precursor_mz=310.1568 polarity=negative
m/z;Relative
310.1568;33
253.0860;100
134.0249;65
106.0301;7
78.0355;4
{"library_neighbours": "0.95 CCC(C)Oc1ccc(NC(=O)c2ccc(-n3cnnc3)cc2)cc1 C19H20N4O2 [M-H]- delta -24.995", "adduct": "[M-H]-", "formula": "C18H21N3O2", "precursor_ion": "C18H20N3O2-", "groups": "amide, benzene ring, pyrimidine", "smiles": "CCC(C)Oc1ccc(NC(=O)c2ccnc(C3CC3)n2)cc1", "instrument": "Bruker timsTOF Pro 2", "collision_energy": "stepped 20/40/60 eV", "ccs": "189.2"}
